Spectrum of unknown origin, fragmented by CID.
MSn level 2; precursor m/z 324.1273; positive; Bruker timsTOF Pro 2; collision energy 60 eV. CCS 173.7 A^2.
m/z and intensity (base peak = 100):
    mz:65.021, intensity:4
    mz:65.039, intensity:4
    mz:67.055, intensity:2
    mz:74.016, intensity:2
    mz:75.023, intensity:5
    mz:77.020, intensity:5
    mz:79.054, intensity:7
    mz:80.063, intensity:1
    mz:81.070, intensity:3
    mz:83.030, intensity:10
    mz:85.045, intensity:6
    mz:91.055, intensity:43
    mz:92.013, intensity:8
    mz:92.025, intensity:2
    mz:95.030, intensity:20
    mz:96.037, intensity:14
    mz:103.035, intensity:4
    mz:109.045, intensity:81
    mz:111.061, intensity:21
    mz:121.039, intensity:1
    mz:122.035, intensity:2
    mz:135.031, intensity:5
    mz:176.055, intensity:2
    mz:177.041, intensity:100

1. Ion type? [M+H]+
2. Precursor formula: C14H16F2N5O2+
3. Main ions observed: 177.041 C7H5N4O2+; 109.045 C7H6F+; 91.055 C7H7+
4. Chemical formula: C14H15F2N5O2
5. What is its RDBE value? 9
6. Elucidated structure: Cn1cnc2c(C(=O)NCC34CCCC3C4(F)F)n[nH]c2c1=O
